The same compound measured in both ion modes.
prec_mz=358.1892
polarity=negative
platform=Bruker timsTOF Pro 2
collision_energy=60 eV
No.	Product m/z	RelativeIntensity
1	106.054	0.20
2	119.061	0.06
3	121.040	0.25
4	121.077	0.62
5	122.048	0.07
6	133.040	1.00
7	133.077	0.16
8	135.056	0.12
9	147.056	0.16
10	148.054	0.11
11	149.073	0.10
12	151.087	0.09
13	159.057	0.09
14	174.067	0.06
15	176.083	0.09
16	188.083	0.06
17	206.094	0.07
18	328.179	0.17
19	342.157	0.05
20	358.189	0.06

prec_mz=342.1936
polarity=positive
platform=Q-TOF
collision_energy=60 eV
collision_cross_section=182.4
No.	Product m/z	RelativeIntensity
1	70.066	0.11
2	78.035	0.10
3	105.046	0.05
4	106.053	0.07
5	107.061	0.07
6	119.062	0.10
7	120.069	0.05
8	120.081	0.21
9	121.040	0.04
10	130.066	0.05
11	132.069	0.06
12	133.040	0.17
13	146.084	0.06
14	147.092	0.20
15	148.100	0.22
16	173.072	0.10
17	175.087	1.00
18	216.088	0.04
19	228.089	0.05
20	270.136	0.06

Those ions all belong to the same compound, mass 359.1965 from 358.1892 as [M-H]-; 359.1969 from 342.1936 as [M+H-H2O]+.
Question: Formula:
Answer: C18H25N5O3
Question: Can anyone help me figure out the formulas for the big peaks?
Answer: from the [M-H]- precursor, 328.179 C17H22N5O2-; 133.040 C7H5N2O-; 121.077 C7H9N2-; 121.040 C6H5N2O-; 106.054 C6H6N2-
Question: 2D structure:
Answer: Cn1cc(C2(C)CN(C(=O)c3c[nH]nc3C3CCOCC3)CCO2)cn1
